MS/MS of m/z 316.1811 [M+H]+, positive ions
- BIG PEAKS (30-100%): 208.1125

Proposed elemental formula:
C21H21N3
Which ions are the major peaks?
208.1125 C15H14N+
Which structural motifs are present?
secondary amine; benzene ring; pyridine; indole
Compound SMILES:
CCn1c2ccccc2c2cc(CNCc3ccccn3)ccc21
Name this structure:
cmp-5
Instrument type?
Orbitrap ID-X
CE:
NCE 20
